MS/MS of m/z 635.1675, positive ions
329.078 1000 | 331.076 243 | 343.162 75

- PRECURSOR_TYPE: [2M+Na]+
- Formula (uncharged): C14H15ClN4O2
- Translate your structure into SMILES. CCCc1cc(C(=O)Nc2ccc(Cl)c(C(N)=O)c2)[nH]n1
- Instrument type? Bruker timsTOF Pro 2
- Which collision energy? 40 eV
- Collision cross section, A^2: 244.3
